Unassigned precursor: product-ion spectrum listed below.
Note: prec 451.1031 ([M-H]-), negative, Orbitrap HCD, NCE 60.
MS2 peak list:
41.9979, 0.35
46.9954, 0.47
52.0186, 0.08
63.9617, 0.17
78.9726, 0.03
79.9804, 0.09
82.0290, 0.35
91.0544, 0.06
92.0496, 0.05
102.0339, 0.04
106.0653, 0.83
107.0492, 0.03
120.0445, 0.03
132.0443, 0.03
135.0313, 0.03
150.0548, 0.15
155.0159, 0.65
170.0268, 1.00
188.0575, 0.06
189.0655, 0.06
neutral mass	452.1107
precursor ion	C20H24ClN4O2S2-
fragments	46.9954 CH3S-; 41.9979 CNO-
diagnostic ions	41.9979 = cyanate
formula	C20H25ClN4O2S2
rdbe	10
groups	amide, thioether, benzene ring, pyrimidine, aryl chloride
smiles	CCCSc1ncc(Cl)c(C(=O)NC(CCSC)C(=O)Nc2ccc(C)cc2)n1
